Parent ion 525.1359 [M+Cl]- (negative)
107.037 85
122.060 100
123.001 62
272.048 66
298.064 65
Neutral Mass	490.1675
Candidate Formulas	C26H26N4O4S (-2.0 ppm), C18H33ClF6N2S2 (-2.6 ppm), C19H23F5N8S (-4.4 ppm); 188 CHNOPSFCl formulas within 5 ppm
Formula	C26H26N4O4S
Class	Thienopyrimidines
Smiles	COc1cccc(NC(=O)C2CCCN(c3nc4ccsc4c(=O)n3-c3cccc(OC)c3)C2)c1
Name	N-(3-METHOXYPHENYL)-1-[3-(3-METHOXYPHENYL)-4-OXO-3H,4H-THIENO[3,2-D]PYRIMIDIN-2-YL]PIPERIDINE-3-CARBOXAMIDE
Instrument	Orbitrap ID-X
Collision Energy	NCE 60%
